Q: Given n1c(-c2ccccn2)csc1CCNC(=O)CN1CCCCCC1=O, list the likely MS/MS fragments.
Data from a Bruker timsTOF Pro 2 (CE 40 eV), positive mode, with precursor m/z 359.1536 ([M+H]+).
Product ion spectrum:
98.0970 52 C6H12N+,
126.0917 100 C7H12NO+,
136.0227 3,
154.0868 18 C8H12NO2+,
177.0488 4 C9H9N2S+,
189.0489 43 C10H9N2S+,
206.0751 3 C10H12N3S+
